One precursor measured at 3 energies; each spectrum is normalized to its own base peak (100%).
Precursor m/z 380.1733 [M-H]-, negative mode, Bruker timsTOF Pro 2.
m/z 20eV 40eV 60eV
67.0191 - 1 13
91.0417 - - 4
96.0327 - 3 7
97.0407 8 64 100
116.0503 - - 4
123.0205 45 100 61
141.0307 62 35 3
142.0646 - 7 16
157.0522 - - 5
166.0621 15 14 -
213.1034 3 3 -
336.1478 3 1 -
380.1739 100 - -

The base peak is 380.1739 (C20H22N5O3-) when the collision energy is low and 97.0407 (C4H5N2O-) when it is high.
1. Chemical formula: C20H23N5O3
2. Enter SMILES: c1cccc(-n2nc(C)c(C3COCCN3C(=O)c3[nH]nc(C)c3O)c2C)c1
